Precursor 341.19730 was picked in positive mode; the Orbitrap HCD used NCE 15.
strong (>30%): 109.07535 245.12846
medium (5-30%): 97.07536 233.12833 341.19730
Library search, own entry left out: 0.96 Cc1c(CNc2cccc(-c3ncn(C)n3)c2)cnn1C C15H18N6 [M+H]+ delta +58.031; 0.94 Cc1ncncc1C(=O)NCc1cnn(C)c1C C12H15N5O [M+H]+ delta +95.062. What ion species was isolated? [M+H]+. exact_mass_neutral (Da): 340.1899. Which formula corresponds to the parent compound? C19H24N4O2. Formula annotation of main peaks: 245.12846 C14H17N2O2+, 233.12833 C13H17N2O2+, 109.07535 C6H9N2+, 97.07536 C5H9N2+. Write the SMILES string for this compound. [nH]1nc(C)c(CNC(=O)COc2cccc3c2ccn3C(C)C)c1C.
